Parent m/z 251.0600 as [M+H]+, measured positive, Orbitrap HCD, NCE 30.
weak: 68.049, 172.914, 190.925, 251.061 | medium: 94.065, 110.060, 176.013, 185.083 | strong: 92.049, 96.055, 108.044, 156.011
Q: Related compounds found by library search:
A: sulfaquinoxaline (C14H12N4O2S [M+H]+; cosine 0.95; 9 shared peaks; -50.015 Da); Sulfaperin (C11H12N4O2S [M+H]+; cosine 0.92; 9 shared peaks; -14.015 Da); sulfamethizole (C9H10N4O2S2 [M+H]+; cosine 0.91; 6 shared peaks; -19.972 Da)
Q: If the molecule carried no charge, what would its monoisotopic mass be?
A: 250.0524
Q: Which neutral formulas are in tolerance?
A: C8H4F2N8 (+0.1 ppm), C10H10N4O2S (+1.1 ppm), C9H12ClFN2O3 (+2.7 ppm); 13 CHNOPSFCl formulas within 5 ppm
Q: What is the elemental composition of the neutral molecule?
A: C10H10N4O2S
Q: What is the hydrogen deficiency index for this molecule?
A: 8
Q: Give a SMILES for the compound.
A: Nc1ccc(S(=O)(=O)Nc2ncccn2)cc1
Q: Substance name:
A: sulfadiazine
